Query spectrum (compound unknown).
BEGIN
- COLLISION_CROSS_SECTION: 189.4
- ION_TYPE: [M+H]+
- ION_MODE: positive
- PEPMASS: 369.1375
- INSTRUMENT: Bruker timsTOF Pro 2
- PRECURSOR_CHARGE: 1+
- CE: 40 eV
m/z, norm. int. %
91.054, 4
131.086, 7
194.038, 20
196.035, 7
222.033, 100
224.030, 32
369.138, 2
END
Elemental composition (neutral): C21H21ClN2O2. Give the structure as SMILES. O=C(c1cc(N2CCCC2=O)ccc1Cl)N1CCC(c2ccccc2)C1.
